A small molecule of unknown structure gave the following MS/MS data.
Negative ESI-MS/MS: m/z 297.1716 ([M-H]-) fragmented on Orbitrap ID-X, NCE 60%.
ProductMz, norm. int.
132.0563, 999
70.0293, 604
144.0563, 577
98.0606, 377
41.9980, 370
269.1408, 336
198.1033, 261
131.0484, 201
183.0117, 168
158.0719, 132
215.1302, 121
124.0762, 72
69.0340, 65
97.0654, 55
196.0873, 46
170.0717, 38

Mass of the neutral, [M-H]- basis: 297.1716 + 1.0073 = 298.1789 Da
How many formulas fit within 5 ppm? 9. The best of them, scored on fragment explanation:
C9H26N6O3S +0.6 ppm, 39%
C17H22N4O -1.6 ppm, 86%
C10H19FN10 +3.5 ppm, 44%
Flag: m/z 41.9980 has no C10H19FN10-derived formula; C17H22N4O gives CNO-.
Chosen: C17H22N4O. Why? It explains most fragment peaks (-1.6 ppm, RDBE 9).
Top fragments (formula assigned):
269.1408 C15H17N4O-, loss of ethylene (C2H4)
198.1033 C12H12N3-, loss of C5H9NO
158.0719 C9H8N3-, loss of C8H13NO
144.0563 C8H6N3-, loss of C9H15NO
132.0563 C7H6N3-, loss of C10H15NO
131.0484 C7H5N3-, loss of C10H16NO
98.0606 C5H8NO-, loss of C12H13N3
70.0293 C3H4NO-, loss of C14H17N3
41.9980 CNO-, loss of C16H21N3; cyanate
Candidate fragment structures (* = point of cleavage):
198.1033 *C1CCN(c2nc3ccccc3[nH]2)CC1
132.0563 *N(*)c1nc2ccccc2[nH]1
131.0484 *N(*)c1nc2ccccc2[nH]1
98.0606 *NC(=O)C1CCC1
Record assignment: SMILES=O=C(NC1CCN(c2nc3ccccc3[nH]2)CC1)C1CCC1; formula=C17H22N4O
